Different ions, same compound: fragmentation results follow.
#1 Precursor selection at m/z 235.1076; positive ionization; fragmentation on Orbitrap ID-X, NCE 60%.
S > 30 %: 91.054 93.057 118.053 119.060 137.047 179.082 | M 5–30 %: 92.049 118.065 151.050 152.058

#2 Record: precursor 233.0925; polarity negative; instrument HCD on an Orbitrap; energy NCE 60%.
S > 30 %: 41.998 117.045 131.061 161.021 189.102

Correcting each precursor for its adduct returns 234.1003 from 235.1076 as [M+H]+, 234.0998 from 233.0925 as [M-H]-.
Formula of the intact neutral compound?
C12H14N2O3
Fragment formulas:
from the [M+H]+ precursor, 179.082 C9H11N2O2+; 137.047 C7H7NO2+; 119.060 C7H7N2+; 118.053 C7H6N2+; 93.057 C6H7N+
Structure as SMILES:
CC1Nc2ccc(C(=O)O)cc2NC(=O)C1C
